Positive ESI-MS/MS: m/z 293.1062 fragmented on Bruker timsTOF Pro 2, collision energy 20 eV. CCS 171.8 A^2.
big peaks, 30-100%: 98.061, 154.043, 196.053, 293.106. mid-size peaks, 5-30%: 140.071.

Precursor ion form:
[M+H]+
Formula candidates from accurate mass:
C12H18ClFN2O3 (-0.3 ppm), C6H19ClFN6O2P (+3.3 ppm), C15H17ClN2O2 (+3.7 ppm); 41 CHNOPSFCl formulas within 10 ppm
Molecular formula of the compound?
C15H17ClN2O2
Top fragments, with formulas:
196.053 C10H11ClNO+, 154.043 C8H9ClN+, 140.071 C7H10NO2+, 98.061 C5H8NO+
Elucidated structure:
O=C1CCCC(CC(=O)N2CCc3ccc(Cl)cc32)N1
State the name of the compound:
6-[2-(6-chloro-2,3-dihydro-1H-indol-1-yl)-2-oxoethyl]piperidin-2-one
